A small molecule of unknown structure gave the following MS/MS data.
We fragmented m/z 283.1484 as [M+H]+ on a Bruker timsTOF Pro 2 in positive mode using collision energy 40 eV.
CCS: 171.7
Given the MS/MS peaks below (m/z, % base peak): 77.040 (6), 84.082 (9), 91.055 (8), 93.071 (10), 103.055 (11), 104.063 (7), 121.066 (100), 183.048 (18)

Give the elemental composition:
C14H22N2O2S
Suggested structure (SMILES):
O=S(C)(=O)c1ccc(C(C)N2CCC(N)CC2)cc1
